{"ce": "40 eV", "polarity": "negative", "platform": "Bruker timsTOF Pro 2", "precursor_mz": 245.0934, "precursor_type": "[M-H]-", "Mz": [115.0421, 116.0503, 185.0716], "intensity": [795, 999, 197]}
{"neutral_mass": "246.1004", "candidate_formulas": "C13H14N2O3 (+1.0 ppm), C8H15ClN6O (+4.4 ppm), C12H19ClO3 (-6.5 ppm), C13H17ClF2 (+8.1 ppm); 15 CHNOPSFCl formulas within 10 ppm", "formula": "C13H14N2O3", "precursor_ion": "C13H13N2O3-", "fragments": "185.0716 C11H9N2O-, 116.0503 C8H6N-", "groups": "ester, amide, methoxy, benzene ring, indole", "smiles": "COC(=O)C(C)NC(=O)c1ccc2[nH]ccc2c1"}
